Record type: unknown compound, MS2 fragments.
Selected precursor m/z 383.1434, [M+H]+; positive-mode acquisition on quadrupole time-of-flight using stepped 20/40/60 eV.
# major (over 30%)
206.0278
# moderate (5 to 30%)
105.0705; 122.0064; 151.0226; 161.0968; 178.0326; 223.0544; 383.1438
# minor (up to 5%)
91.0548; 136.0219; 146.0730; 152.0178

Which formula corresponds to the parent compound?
C21H22N2O3S
Q: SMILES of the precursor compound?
COc1ccccc1C1(CNC(=O)c2ccc3c(c2)NC(=O)CCS3)CC1
Identified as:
N-{[1-(2-methoxyphenyl)cyclopropyl]methyl}-4-oxo-2,3,4,5-tetrahydro-1,5-benzothiazepine-7-carboxamide
